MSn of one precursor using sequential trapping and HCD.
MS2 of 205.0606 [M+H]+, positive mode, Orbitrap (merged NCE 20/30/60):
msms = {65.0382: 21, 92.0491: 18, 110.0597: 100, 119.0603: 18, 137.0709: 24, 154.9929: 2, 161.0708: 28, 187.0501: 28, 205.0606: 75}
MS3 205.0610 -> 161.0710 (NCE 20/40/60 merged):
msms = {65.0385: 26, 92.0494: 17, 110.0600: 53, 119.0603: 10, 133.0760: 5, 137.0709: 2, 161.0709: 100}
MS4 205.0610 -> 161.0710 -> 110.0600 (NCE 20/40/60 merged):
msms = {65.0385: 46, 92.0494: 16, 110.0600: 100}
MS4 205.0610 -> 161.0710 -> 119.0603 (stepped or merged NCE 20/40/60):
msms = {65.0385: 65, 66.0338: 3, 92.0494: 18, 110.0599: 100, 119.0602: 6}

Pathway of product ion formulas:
C10H9N2O3+ -(CO2)-> C9H9N2O+ -(C3HN)-> C6H8NO+
C10H9N2O3+ -(CO2)-> C9H9N2O+ -(C2H2O)-> C7H7N2+
- Write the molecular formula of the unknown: C10H8N2O3
- SMILES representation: Cc1ccc2ncc(C(=O)O)c(=O)n2c1
